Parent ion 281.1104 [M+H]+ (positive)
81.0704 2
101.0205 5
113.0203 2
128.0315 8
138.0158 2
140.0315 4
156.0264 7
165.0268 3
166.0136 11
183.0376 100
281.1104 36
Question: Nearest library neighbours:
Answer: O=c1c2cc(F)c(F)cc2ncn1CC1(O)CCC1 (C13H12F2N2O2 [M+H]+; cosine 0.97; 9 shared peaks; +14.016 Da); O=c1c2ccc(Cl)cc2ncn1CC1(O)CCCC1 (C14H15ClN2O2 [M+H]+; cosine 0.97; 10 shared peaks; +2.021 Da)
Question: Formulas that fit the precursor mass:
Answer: C9H12N8O3 (-0.4 ppm), C11H15F3N2O3 (-1.3 ppm), C14H14F2N2O2 (+2.8 ppm), C14H17FN2OS (-5.1 ppm); 28 CHNOPSFCl formulas within 10 ppm
Question: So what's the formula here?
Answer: C14H14F2N2O2
Question: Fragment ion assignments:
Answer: 183.0376 C8H5F2N2O+; 165.0268 C8H3F2N2+
Question: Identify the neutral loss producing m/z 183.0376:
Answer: C6H10O
Question: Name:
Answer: 6,7-difluoro-3-[(1-hydroxycyclopentyl)methyl]-3,4-dihydroquinazolin-4-one
Question: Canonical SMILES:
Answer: O=c1c2cc(F)c(F)cc2ncn1CC1(O)CCCC1
Question: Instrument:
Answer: Bruker timsTOF Pro 2
Question: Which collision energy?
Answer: 20/40/60 eV combined
